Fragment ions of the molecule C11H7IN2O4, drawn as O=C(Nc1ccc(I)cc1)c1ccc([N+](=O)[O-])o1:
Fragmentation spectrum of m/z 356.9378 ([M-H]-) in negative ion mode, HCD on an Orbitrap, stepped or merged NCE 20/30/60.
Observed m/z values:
41.9981: 2.6 CNO-
45.9930: 56.9 NO2-
65.0028: 42.8 C4HO-
82.0056: 6.6 C4H2O2-
112.0035: 100.0 C4H2NO3-
126.9046: 8.4 I-
309.9356: 7.2 C11H5INO2-
356.9361: 39.7 C11H6IN2O4-
